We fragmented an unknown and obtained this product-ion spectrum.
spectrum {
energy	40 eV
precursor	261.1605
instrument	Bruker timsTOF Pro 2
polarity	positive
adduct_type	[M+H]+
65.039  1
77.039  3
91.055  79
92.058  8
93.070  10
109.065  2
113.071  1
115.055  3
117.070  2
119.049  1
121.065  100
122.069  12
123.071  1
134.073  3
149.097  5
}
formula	C15H20N2O2
smiles	C#CCNC(=O)N(C)C(C)Cc1ccccc1OC
